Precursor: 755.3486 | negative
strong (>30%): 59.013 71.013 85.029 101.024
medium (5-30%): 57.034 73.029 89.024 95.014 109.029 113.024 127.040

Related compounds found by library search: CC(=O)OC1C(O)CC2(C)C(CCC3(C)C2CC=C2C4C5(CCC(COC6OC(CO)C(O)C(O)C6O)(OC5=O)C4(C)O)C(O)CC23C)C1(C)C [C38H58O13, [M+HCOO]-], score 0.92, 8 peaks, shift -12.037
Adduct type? [M+HCOO]-
Predicted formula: C36H54O14
Name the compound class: Steroid lactones
Which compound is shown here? Boivinide A
Best-matching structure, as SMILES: C1(OC2OC(CO)C(O)C(O)C2O)C(C)OC(OC2CCC3(C=O)C(CCC4C3CCC3(C)C(C5=CC(=O)OC5)CCC43O)C2)C(O)C1OC
Source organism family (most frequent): Apocynaceae
Instrument: Orbitrap ID-X
CE: NCE 60%
